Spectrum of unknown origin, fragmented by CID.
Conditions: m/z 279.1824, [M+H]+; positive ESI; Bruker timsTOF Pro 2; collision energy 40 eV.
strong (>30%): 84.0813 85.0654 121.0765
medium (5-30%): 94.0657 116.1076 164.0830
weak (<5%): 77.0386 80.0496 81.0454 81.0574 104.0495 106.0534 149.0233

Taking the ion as [M+H]+, the neutral mass is 279.1824 - 1.0073 = 278.1751 Da.
Filtering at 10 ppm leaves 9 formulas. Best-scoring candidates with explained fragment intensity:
C11H23FN4O3 -1.1 ppm, 72%
C14H22N4O2 +3.0 ppm, 100%
C9H23ClN8 +6.1 ppm, 66%
C9H20F2N8 -10.0 ppm, 68%
With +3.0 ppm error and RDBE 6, C14H22N4O2 fits the fragments better than the alternatives.
So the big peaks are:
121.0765 C7H9N2+, loss of C7H14N2O2
116.1076 C6H14NO+, loss of C8H9N3O
94.0657 C6H8N+, loss of C8H15N3O2
85.0654 C5H9O+, loss of C9H14N4O
84.0813 C5H10N+, loss of C9H13N3O2
Hit: 3-methyl-3-[(1s,3s)-3-methoxycyclobutyl]-1-(4,5,6,7-tetrahydro-1H-indazol-5-yl)urea, C14H22N4O2, COC1CC(N(C)C(=O)NC2CCc3[nH]ncc3C2)C1
